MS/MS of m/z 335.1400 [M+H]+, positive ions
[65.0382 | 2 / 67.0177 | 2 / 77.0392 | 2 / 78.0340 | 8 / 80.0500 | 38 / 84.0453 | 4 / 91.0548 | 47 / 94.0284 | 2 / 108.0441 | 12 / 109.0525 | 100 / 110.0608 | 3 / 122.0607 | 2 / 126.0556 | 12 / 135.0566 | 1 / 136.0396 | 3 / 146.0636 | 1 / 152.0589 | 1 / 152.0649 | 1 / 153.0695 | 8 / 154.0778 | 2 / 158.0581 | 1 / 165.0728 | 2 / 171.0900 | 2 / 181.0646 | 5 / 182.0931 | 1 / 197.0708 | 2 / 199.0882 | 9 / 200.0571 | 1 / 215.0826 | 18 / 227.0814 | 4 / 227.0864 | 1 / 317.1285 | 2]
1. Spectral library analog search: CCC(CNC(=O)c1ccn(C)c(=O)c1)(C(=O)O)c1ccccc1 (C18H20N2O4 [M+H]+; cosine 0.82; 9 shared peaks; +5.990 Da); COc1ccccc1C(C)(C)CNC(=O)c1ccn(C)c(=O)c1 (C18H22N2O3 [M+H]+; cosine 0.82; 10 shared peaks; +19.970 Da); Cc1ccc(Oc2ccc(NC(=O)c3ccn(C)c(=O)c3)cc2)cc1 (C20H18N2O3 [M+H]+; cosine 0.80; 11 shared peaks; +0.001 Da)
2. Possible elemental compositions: C17H19FN2O4 (-0.5 ppm), C8H21F2N6O4P (-0.8 ppm), C20H18N2O3 (+2.9 ppm); 65 CHNOPSFCl formulas within 10 ppm
3. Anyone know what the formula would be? C20H18N2O3
4. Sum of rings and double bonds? 13
5. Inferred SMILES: Cn1ccc(C(=O)Nc2cc(Cc3ccccc3)ccc2O)cc1=O
6. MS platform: Bruker timsTOF Pro 2
7. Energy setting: 60 eV
8. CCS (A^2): 175.5
